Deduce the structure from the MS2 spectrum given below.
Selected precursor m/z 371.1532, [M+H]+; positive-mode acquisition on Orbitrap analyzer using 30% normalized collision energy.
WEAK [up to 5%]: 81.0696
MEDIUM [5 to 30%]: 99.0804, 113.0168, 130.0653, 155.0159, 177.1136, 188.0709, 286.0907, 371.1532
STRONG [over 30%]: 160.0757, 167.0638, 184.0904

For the [M+H]+ case the neutral comes to 371.1532 - 1.0073 = 370.1459 Da.
Mass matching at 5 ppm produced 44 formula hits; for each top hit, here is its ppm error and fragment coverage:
C19H22N4O2S -1.1 ppm, 100%
C12H19FN10OS +3.0 ppm, 92%
C16H23FN4O3S -4.2 ppm, 100%
Tied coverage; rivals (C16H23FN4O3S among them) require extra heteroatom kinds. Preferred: C19H22N4O2S, -1.1 ppm, RDBE 11.
Going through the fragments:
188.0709 C11H10NO2+, loss of C8H13N3S
184.0904 C8H14N3S+, loss of C11H9NO2
167.0638 C8H11N2S+, loss of C11H12N2O2
160.0757 C10H10NO+, loss of C9H13N3OS
113.0168 C4H5N2S+, loss of C15H18N2O2
Substructures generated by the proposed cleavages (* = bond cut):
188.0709 *C(=O)Cc1c[nH]c2ccc(OC)cc12
184.0904 *NC1CCN(c2nccs2)CC1
167.0638 *C1CCN(c2nccs2)CC1
160.0757 *Cc1c[nH]c2ccc(OC)cc12
Pretty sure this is O(C)c1ccc2[nH]cc(CC(=O)NC3CCN(c4nccs4)CC3)c2c1 - formula checks out as C19H22N4O2S.
